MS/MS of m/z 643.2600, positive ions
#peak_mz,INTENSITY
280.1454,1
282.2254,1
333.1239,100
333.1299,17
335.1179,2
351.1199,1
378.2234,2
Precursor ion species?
[2M+Na]+
Formula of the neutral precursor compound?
C15H22N2O3S
Fragment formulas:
333.1239 C15H22N2NaO3S+
MS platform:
Bruker timsTOF Pro 2
CE:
20 eV
CCS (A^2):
253.4
